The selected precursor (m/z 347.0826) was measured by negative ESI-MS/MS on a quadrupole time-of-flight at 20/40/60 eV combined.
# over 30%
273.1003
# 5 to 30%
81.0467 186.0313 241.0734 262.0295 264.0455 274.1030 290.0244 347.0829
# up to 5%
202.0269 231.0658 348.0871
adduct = [M-H]-
formula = C15H16N4O4S
fragments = 290.0244 C12H8N3O4S-; 264.0455 C11H10N3O3S-; 262.0295 C11H8N3O3S-; 186.0313 C9H4N3O2-
smiles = C=CCNC(=O)CSc1nc2nc(C)cc(C(=O)OC)c2c(=O)[nH]1
